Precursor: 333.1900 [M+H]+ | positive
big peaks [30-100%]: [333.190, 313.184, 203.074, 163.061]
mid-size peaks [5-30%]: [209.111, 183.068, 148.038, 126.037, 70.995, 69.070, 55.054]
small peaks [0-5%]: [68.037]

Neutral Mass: 332.1824
Candidate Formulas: C15H23F3N4O (+1.0 ppm), C17H27ClF2N2 (-1.1 ppm), C12H25ClN8O (-3.8 ppm); 15 CHNOPSFCl formulas within 5 ppm
Formula: C15H23F3N4O
Precursor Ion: C15H24F3N4O+
Fragments: 313.184 C15H23F2N4O+; 203.074 C7H9F2N4O+; 183.068 C7H8FN4O+
Rdbe: 5
Smiles: CC(C1CCCCC1)N(C)C(=O)Nc1cn(C)nc1C(F)(F)F
Instrument: Orbitrap ID-X, MSn scans merged into one pseudo-MS2
Collision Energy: stepped or merged NCE 15/20/30/40/60
